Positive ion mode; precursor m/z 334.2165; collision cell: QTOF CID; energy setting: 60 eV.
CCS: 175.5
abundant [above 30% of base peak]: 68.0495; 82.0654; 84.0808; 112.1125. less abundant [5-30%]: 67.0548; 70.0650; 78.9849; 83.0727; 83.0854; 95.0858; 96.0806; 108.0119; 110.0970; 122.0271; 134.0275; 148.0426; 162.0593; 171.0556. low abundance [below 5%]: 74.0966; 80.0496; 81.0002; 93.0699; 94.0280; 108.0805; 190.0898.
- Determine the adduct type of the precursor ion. [M+H]+
- Monoisotopic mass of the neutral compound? 333.2086
- Give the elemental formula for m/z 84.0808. C5H10N+
- Which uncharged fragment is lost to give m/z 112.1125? C8H18N2O3S
- Peaks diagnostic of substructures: 84.0808 = tetrahydropyridinium (piperidine type)
- Suggest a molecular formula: C15H31N3O3S
- Calc. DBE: 2
- Can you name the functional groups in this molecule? amide, secondary amine, sulfonamide, piperidine
- 2D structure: CCC1CN(S(C)(=O)=O)CCC1NC(C)C(=O)N(CC)CC
